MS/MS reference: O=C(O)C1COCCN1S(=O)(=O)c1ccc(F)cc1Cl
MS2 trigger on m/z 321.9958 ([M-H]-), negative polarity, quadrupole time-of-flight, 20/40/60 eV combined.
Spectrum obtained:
|mz|intensity [%]|label|
|:-:|:-:|:-:|
|321.9940|15|C11H10ClFNO5S-|
|278.0080|2|C10H10ClFNO3S-|
|233.9810|6|C8H6ClFNO2S-|
|208.9481|15||
|198.0038|3|C8H5FNO2S-|
|192.9532|100|C6H3ClFO2S-|
|144.9862|11||
|128.9913|40|C6H3ClF-|
|128.0353|20|C5H6NO3-|
|100.0045|2|C3H2NO3-|
CCS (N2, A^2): 162.5
